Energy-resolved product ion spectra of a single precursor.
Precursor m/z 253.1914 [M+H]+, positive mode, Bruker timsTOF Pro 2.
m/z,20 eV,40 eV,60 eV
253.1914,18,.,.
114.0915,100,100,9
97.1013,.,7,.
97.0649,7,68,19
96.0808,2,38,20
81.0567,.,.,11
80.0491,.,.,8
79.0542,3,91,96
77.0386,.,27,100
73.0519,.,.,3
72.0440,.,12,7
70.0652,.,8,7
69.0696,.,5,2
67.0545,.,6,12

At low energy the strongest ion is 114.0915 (C6H12NO+), but at high energy 77.0386 (C6H5+) outgrows it.
Formula: C14H24N2O2
Smiles: C1CCCCCC1NC(=O)NC1CC2CCC1O2
Name: 1-cycloheptyl-3-{7-oxabicyclo[2.2.1]heptan-2-yl}urea
